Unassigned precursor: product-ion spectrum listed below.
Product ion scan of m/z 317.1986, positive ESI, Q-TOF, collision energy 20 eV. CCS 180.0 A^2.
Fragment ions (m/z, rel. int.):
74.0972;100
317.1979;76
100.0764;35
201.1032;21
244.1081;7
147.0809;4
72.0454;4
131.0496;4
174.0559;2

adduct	[M+H]+
neutral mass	316.1899
precursor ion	C17H25N4O2+
fragments	244.1081 C13H14N3O2+; 201.1032 C12H13N2O+; 131.0496 C9H7O+; 100.0764 C5H10NO+; 74.0972 C4H12N+; 72.0454 C3H6NO+
neutral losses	C4H11N (diethylamine) to 244.1081
formula	C17H24N4O2
rdbe	8
groups	urea, benzene ring
smiles	CCc1noc(-c2ccc(CCNC(=O)N(CC)CC)cc2)n1
